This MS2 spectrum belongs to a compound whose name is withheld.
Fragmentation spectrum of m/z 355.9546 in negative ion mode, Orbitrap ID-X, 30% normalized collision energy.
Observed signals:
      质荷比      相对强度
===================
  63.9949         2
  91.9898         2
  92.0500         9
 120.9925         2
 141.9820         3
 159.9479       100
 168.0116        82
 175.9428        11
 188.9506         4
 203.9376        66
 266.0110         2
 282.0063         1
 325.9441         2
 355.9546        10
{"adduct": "[M-H]-", "formula": "C14H9Cl2NO4S", "groups": "amide; phenol; benzene ring; aryl chloride", "smiles": "O=C(c1cc(Cl)c(O)c(Cl)c1)N1CS(=O)(=O)c2ccccc21", "name": "Dotinurad"}
